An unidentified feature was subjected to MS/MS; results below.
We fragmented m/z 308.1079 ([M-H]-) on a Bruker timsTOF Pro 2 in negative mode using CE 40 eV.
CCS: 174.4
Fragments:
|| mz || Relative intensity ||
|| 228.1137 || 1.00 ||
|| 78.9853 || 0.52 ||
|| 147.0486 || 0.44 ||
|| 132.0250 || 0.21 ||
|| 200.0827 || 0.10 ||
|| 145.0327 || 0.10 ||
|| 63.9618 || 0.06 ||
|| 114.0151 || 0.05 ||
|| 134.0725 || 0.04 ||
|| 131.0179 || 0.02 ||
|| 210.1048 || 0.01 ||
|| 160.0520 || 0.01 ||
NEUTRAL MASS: 309.1147
PRECURSOR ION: C14H18N3O3S-
FRAGMENTS: 228.1137 C13H14N3O-, 200.0827 C11H10N3O-, 147.0486 C6H11O2S-, 145.0327 C6H9O2S-, 134.0725 C7H8N3-, 78.9853 CH3O2S-, 63.9618 O2S-
FORMULA: C14H19N3O3S
RDBE: 7
GROUPS: amide; sulfone; pyrimidine
SMILES: CS(=O)(=O)C1(C(=O)Nc2cnc(C3CC3)nc2)CCCC1
NAME: N-(2-cyclopropylpyrimidin-5-yl)-1-methanesulfonylcyclopentane-1-carboxamide
